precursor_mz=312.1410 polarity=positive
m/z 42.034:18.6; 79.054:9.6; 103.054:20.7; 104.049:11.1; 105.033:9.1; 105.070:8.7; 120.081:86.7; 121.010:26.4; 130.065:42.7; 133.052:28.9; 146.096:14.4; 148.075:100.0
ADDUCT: [M+H]+
FORMULA: C19H21NOS
SMILES: CC1SC(c2ccccc2)N(c2ccc(C(C)C)cc2)C1=O
INSTRUMENT: Orbitrap ID-X
COLLISION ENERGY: NCE 60
